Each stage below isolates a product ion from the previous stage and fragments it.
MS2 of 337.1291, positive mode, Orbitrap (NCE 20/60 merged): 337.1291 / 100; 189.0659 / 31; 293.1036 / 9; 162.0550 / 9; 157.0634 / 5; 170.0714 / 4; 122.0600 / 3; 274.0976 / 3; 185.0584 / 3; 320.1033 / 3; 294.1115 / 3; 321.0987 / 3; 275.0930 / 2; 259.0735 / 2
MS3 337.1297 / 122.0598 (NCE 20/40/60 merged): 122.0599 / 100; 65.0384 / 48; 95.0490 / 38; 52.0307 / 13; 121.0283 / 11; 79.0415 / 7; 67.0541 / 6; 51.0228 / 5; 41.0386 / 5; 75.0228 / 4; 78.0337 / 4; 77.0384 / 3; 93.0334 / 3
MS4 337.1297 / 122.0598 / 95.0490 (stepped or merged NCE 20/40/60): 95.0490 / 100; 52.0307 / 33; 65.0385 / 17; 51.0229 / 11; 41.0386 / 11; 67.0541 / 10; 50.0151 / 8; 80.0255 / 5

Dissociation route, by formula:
C18H17N4O3+, minus C11H9N3O2 gives C7H8NO+, minus CHN gives C6H7O+
Adduct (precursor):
[M+H]+
Based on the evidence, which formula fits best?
C18H16N4O3
Can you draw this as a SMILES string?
COc1ccc(Nc2nccc(Nc3cccc(C(=O)O)c3)n2)cc1
